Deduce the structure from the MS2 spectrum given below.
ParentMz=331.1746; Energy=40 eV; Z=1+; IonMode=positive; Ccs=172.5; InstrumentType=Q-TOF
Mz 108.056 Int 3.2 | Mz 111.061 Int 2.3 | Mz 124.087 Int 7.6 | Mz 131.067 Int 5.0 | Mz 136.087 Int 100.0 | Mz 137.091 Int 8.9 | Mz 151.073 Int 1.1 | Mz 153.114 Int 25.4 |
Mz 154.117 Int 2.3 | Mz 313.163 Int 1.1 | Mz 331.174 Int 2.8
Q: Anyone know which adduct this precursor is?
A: [M+H]+
Q: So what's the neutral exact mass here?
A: 330.1667
Q: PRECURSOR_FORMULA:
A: C15H22F3N4O+
Q: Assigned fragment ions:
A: 153.114 C7H13N4+, 136.087 C7H10N3+, 124.087 C6H10N3+
Q: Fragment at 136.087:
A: C7H10N3+
Q: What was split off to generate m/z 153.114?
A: C8H9F3O
Q: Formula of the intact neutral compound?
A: C15H21F3N4O
Q: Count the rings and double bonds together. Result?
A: 6
Q: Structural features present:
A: amide; trifluoromethyl
Q: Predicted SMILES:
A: c1(CCNC(=O)C2CCCCC2C(F)(F)F)nnc2n1CCC2
